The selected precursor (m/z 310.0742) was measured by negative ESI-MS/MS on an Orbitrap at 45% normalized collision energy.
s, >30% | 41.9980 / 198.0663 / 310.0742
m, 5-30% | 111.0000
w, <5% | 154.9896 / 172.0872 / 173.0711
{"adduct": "[M-H]-", "formula": "C17H14ClN3O", "fragments": "198.0663 C11H8N3O-; 172.0872 C10H10N3-; 111.0000 C6H4Cl-; 41.9980 CNO-", "smiles": "Cc1nc2ccc(NC(=O)c3ccc(Cl)cc3)cc2nc1C"}
